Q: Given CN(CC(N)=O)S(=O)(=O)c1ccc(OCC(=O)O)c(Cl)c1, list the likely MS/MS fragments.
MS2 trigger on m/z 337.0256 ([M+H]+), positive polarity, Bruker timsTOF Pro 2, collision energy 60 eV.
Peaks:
(107.014,34%)|(108.984,28%) C6H2Cl+|(111.000,82%) C6H4Cl+|(114.995,67%)|(125.987,34%)|(140.975,29%)|(142.990,100%)
Ion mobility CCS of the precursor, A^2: 170.2
